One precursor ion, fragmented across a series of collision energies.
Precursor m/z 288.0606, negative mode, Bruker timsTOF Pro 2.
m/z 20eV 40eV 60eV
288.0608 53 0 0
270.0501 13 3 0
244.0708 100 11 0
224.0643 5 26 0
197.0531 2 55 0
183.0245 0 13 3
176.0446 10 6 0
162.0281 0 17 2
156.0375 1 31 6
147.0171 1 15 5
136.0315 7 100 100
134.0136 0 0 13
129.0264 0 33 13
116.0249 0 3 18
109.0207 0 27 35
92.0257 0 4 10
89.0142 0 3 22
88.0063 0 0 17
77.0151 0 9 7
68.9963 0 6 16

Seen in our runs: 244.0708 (C10H9F3N3O-) tops the low-energy scan, 136.0315 (C6H3FN3-) tops the high-energy scan.
Adduct	[M-H]-
Formula	C11H10F3N3O3
Smiles	O=C(O)C1CC1C(=O)NCc1nccc(C(F)(F)F)n1
